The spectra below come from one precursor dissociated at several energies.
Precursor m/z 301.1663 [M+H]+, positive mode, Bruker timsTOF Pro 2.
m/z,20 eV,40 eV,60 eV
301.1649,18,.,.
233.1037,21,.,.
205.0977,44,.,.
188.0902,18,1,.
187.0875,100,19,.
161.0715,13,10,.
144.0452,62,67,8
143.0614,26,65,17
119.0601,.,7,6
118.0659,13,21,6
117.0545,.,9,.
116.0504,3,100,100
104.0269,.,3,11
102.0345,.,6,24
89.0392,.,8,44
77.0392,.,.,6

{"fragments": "233.1037 C11H13N4O2+, 144.0452 C9H6NO+, 118.0659 C8H8N+, 116.0504 C8H6N+, 102.0345 C7H4N+, 89.0392 C7H5+", "formula": "C16H20N4O2", "smiles": "O=C(NCCOC1CCCC1)c1ccccc1-n1ccnn1", "name": "N-[2-(cyclopentyloxy)ethyl]-2-(1H-1,2,3-triazol-1-yl)benzamide"}
